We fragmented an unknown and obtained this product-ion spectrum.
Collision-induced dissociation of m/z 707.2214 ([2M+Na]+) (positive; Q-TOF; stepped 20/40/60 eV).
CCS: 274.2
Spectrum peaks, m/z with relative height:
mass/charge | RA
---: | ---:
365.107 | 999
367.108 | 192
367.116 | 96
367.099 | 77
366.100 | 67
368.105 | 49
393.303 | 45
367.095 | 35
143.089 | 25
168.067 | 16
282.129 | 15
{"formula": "C16H23ClN2O2S", "smiles": "CSCCC(N)C(=O)N1CCC(Oc2ccccc2Cl)CC1"}
